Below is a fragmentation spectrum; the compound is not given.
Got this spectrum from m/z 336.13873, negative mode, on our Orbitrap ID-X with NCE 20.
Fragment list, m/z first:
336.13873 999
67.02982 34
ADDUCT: [M-H]-
NEUTRAL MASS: 337.1460
PRECURSOR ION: C16H22N3O3S-
FORMULA: C16H23N3O3S
RDBE: 7
GROUPS: sulfonamide; benzene ring; imidazole
SMILES: CCOc1ccc(S(=O)(=O)NCCCn2ccnc2)c(C)c1C
